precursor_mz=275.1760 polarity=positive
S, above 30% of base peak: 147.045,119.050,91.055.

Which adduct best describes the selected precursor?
[M+H]+
Formula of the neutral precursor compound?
C16H22N2O2
Fragment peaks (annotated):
147.045 C9H7O2+; 119.050 C8H7O+; 91.055 C7H7+
Give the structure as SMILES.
CC1CCCN(C(=O)c2ccc3c(c2)CCO3)C1CN
Chemical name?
1-[1-(2,3-dihydro-1-benzofuran-5-carbonyl)-3-methylpiperidin-2-yl]methanamine
Which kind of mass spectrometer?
Bruker timsTOF Pro 2
Energy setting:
60 eV
Collision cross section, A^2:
169.9
